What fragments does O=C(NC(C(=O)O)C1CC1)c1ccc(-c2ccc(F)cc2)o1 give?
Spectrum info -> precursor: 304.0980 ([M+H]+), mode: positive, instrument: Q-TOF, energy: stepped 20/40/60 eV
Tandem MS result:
<mass_to_charge>133.046 189.036 206.062 258.093 304.099</mass_to_charge>
<h>999 980 36 145 39</h>
